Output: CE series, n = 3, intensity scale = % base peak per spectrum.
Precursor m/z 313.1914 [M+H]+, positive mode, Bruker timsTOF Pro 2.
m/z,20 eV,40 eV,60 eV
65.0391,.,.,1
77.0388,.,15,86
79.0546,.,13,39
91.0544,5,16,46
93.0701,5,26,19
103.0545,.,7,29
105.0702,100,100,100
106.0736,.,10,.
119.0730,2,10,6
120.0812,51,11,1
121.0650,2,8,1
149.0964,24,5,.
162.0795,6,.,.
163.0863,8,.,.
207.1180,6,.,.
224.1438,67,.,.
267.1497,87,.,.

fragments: 267.1497 C17H19N2O+, 149.0964 C10H13O+, 120.0812 C8H10N+, 105.0702 C8H9+, 103.0545 C8H7+, 93.0701 C7H9+, 91.0544 C7H7+, 79.0546 C6H7+
formula: C19H24N2O2
smiles: CCOCc1ccc(CNC(=O)NCc2ccc(C)cc2)cc1
name: 3-{[4-(ethoxymethyl)phenyl]methyl}-1-[(4-methylphenyl)methyl]urea
